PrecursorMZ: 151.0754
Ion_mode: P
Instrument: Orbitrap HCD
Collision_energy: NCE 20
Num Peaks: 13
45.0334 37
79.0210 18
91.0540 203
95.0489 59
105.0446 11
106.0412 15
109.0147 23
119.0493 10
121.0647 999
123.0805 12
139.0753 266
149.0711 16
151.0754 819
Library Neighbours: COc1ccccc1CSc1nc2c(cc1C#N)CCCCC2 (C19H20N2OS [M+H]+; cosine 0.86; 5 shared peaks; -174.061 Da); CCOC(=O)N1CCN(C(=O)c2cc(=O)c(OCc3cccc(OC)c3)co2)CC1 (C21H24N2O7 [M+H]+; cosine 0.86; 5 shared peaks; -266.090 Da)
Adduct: [M+H-H2O]+
Neutral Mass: 168.0786
Formula: C9H12O3
Smiles: COc1ccc(CO)c(OC)c1
Name: 2,4-Dimethoxybenzyl alcohol
